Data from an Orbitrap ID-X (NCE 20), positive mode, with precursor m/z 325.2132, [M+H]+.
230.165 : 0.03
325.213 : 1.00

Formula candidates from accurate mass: C18H24N6 (-1.0 ppm), C15H33O5P (-2.0 ppm), C17H28N2O4 (+3.1 ppm); 11 CHNOPSFCl formulas within 5 ppm. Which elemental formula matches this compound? C18H24N6. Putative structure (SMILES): CCc1cc(N2CC3CN(c4ncnc(C)c4C)CC3C2)ncn1.
